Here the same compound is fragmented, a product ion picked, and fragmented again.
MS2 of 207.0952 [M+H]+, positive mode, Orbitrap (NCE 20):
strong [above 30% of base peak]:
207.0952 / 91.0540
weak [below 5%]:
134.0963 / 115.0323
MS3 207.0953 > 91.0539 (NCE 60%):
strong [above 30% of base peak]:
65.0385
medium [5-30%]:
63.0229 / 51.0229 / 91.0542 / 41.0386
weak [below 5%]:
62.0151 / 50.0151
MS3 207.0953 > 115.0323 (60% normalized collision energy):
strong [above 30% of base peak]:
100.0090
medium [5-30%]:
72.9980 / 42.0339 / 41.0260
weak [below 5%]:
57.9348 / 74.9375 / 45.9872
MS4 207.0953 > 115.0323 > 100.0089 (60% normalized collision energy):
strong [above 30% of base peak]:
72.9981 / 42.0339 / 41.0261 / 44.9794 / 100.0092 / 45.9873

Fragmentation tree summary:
C11H15N2S+ -(C4H8N2S)-> C7H7+
C11H15N2S+ -(C7H8)-> C4H7N2S+ -(CH3)-> C3H4N2S+
{"formula": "C11H14N2S", "smiles": "CSC1=NCCN1Cc1ccccc1"}
